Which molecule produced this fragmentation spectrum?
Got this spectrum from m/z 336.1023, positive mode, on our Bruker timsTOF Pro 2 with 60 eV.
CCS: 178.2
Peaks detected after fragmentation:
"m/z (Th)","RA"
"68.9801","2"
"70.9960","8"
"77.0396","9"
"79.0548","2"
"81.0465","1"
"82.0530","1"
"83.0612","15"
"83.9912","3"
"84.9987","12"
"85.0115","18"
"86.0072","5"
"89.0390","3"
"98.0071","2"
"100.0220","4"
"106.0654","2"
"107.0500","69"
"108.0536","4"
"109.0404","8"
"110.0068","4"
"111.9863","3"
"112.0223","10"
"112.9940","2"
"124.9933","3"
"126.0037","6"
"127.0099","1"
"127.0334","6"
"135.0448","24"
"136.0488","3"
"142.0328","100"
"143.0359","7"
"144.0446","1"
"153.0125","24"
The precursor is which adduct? [M+H]+. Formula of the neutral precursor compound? C15H17N3O4S. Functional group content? carboxylic acid; methoxy; urea; benzene ring; thiazole. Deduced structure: COCc1nc(CNC(=O)NCc2ccc(C(=O)O)cc2)cs1.
